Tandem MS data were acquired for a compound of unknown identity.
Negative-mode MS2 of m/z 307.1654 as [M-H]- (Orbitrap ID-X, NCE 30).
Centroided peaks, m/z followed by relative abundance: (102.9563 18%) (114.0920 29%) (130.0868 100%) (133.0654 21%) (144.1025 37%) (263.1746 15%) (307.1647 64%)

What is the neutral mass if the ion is [M-H]-? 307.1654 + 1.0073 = 308.1727 Da.
10 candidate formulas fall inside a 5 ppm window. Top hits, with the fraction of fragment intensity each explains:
C11H25ClN6O2 -0.2 ppm, 82%
C10H25N6O3P +0.3 ppm, 82%
C9H21FN8O3 +2.0 ppm, 82%
C16H24N2O4 -3.0 ppm, 85%
C14H23F3N2O2 +4.9 ppm, 75%
Best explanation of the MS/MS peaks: C16H24N2O4 (-3.0 ppm, RDBE 6).
How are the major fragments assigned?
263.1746 C15H23N2O2-, loss of carbon dioxide (CO2)
144.1025 C7H14NO2-, loss of C9H9NO2
133.0654 C9H9O-, loss of C7H14N2O3
130.0868 C6H12NO2-, loss of C10H11NO2
114.0920 C6H12NO-, loss of C10H11NO3
Natural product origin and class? Amino acids and Peptides / Small peptides / Dipeptides
Which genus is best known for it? Streptomyces
The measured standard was Bestatin (C16H24N2O4), SMILES CC(C)CC(NC(=O)C(O)C(N)Cc1ccccc1)C(=O)O.
